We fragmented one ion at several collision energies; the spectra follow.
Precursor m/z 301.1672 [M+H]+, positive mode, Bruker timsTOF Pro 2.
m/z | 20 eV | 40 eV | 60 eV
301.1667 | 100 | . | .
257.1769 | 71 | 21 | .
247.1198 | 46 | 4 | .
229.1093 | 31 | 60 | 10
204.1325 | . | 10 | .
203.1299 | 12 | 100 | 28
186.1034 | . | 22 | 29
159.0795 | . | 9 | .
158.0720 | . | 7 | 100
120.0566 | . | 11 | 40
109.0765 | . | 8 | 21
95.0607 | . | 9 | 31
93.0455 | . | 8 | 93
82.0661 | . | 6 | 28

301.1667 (C16H21N4O2+) rules the low-energy spectrum, and 158.0720 (C9H8N3+) rules the high-energy one.
FRAGMENTS: 257.1769 C15H21N4+; 247.1198 C12H15N4O2+; 229.1093 C12H13N4O+; 203.1299 C11H15N4+; 186.1034 C11H12N3+; 158.0720 C9H8N3+; 120.0566 C6H6N3+; 82.0661 C5H8N+
FORMULA: C16H20N4O2
SMILES: C1CCC1OC(=O)N1CCC(c2nnc3ccccn23)CC1
NAME: cyclobutyl 4-{[1,2,4]triazolo[4,3-a]pyridin-3-yl}piperidine-1-carboxylate
